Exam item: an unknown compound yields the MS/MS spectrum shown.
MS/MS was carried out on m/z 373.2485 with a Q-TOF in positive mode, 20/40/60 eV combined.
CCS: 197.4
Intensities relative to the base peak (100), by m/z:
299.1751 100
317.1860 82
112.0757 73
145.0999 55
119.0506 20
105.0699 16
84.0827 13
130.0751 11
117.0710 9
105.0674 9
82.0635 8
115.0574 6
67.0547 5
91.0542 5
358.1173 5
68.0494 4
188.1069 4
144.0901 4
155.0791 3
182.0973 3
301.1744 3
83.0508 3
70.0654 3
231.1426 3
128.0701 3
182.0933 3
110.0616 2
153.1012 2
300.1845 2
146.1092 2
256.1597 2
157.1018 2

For [M+H]+ the neutral molecule weighs 373.2485 - 1.0073 = 372.2412.
Accurate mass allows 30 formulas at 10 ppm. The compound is C22H32N2O3 (-0.2 ppm, 8 rings plus double bonds).
Assigned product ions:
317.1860 C18H25N2O3+, loss of butene (C4H8)
299.1751 C18H23N2O2+, loss of C4H10O
145.0999 C11H13+, loss of C11H20N2O3
119.0506 C8H7O+, loss of C14H26N2O2
112.0757 C6H10NO+, loss of C16H23NO2
105.0699 C8H9+, loss of C14H24N2O3
84.0827 C5H10N+, loss of C17H23NO3; tetrahydropyridinium (piperidine type)
Here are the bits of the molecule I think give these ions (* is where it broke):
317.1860 *OC(=O)N1CCC(C(=O)N2CCCC2c2ccccc2C)CC1
299.1751 *C(=O)N1CCC(C(=O)N2CCCC2c2ccccc2C)CC1
145.0999 *CCCC(*)c1ccccc1C
105.0699 *C(*)c1ccccc1C
Formula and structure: C22H32N2O3; Cc1ccccc1C1CCCN1C(=O)C1CCN(C(=O)OC(C)(C)C)CC1
